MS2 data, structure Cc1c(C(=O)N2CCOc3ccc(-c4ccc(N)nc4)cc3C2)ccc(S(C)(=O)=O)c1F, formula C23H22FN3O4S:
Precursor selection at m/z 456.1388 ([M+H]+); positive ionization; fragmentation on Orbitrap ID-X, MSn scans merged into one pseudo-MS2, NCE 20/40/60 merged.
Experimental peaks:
strong (>30%): 199.0867 [C12H11N2O+]
medium (5-30%): 145.0648 153.0347 154.0651 [C11H8N+] 155.0604 [C10H7N2+] 160.0632 171.0918 [C11H11N2+] 240.1134 [C14H14N3O+]
